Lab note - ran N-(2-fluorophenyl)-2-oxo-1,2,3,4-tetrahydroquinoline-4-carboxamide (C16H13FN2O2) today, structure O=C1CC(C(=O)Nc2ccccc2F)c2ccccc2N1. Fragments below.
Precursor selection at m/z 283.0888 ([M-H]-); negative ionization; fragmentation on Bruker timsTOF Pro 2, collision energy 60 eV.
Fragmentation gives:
S, >30%: 110.0414 [C6H5FN-] | M, 5-30%: 144.0439 [C9H6NO-], 90.0356, 144.0484, 146.0599 [C9H8NO-]
